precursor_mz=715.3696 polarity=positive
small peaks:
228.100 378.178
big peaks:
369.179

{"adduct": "[2M+Na]+", "formula": "C19H26N2O4", "smiles": "COC1(CNC(=O)N2CCCC2c2cccc3c2OCCO3)CCC1", "instrument": "Bruker timsTOF Pro 2", "collision_energy": "60 eV", "ccs": "262.2"}
